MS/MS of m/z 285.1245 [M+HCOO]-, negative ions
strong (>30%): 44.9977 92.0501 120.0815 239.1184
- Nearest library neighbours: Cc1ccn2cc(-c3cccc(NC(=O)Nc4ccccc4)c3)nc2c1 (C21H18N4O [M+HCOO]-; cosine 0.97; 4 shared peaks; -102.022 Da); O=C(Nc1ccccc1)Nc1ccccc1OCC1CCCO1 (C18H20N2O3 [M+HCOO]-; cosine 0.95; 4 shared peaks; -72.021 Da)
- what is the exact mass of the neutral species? 240.1263
- Which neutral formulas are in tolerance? C15H16N2O (+0.1 ppm), C7H18ClFN6 (-1.1 ppm), C7H20N4O3S (+2.9 ppm), C12H17FN2O2 (-4.6 ppm)
- What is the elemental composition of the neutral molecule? C15H16N2O
- Note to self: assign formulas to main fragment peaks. 239.1184 C15H15N2O-; 120.0815 C8H10N-; 92.0501 C6H6N-
- Which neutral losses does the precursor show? CH2O2 (formic acid from the adduct) to 239.1184
- Substructure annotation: urea, benzene ring
- Please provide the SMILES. CCc1ccc(NC(=O)Nc2ccccc2)cc1
- Name: INH14
- MS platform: Orbitrap ID-X
- CE: 15% (normalized)
